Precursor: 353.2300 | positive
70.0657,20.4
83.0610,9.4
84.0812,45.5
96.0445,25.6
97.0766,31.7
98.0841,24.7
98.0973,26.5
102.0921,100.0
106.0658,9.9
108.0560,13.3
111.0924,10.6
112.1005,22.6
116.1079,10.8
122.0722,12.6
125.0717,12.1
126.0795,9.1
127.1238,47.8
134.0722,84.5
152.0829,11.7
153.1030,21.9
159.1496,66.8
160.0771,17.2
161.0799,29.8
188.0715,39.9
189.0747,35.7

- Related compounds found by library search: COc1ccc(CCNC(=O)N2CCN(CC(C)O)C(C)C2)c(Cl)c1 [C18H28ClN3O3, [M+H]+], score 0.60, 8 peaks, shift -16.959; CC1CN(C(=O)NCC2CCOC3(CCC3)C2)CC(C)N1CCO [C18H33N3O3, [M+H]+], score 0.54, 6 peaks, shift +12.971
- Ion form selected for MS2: [M+H]+
- Write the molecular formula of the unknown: C16H28N6O3
- Which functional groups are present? methoxy, tertiary amine, urea, piperazine
- Best-matching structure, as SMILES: COCCN1CCN(C(=O)NCc2nnc(C3CCCO3)[nH]2)CC1C
- Can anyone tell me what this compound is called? 4-(2-methoxyethyl)-3-methyl-N-{[5-(oxolan-2-yl)-4H-1,2,4-triazol-3-yl]methyl}piperazine-1-carboxamide
- Which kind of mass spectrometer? Bruker timsTOF Pro 2
- Collision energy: 60 eV
- Collision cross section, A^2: 187.1
